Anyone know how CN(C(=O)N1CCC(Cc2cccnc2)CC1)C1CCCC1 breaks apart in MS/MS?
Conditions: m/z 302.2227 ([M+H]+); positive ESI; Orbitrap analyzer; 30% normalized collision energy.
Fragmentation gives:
203.1180 999 C12H15N2O+
126.0913 117 C7H12NO+
92.0495 90 C6H6N+
69.0698 77 C5H9+
58.0288 55 C2H4NO+
160.1122 50 C11H14N+
